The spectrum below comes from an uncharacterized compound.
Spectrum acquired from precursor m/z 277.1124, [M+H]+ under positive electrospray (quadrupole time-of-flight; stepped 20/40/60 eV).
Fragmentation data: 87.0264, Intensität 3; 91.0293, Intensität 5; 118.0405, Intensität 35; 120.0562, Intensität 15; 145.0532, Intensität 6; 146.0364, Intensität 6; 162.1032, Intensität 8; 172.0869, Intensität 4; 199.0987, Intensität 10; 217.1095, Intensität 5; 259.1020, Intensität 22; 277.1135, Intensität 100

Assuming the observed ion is [M+H]+, M is 277.1124 - 1.0073 = 276.1051 Da.
There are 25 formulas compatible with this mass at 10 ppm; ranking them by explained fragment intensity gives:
C13H16N4OS +2.3 ppm, 100%
C15H17ClN2O +7.9 ppm, 98%
C14H17N2O2P +8.5 ppm, 98%
C11H21N2O2PS -3.7 ppm, 97%
C11H18FN2O3P +4.4 ppm, 95%
Equally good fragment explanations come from C13H16N4OS and C15H17ClN2O. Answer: C13H16N4OS, with +2.3 ppm error and RDBE 8.
Product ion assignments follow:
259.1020 C13H15N4S+, loss of water (H2O)
199.0987 C11H11N4+, loss of C2H6OS
146.0364 C7H4N3O+, loss of C6H13NS
120.0562 C6H6N3+, loss of C7H11NOS
118.0405 C6H4N3+, loss of C7H13NOS
The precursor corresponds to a C13H16N4OS species with structure CC1(C)CN(C(=O)c2nccn3ccnc23)CCS1.
